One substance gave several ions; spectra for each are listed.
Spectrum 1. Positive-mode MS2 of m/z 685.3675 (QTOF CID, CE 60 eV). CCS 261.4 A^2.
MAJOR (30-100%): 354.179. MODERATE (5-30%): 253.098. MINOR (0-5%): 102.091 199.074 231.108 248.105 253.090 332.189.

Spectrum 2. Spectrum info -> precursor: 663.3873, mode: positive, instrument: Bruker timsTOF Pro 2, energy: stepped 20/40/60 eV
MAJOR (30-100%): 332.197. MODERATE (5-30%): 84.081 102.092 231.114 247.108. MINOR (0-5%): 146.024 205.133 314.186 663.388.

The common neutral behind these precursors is 331.1891 from 685.3675 as [2M+Na]+, 331.1900 from 663.3873 as [2M+H]+.
Question: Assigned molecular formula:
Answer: C18H25N3O3
Question: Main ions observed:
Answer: from the [2M+Na]+ precursor, 354.179 C18H25N3NaO3+
Question: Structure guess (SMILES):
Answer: O=C(Nc1cccc(C(=O)N2CCCCC2)c1)N1CCCC(O)C1
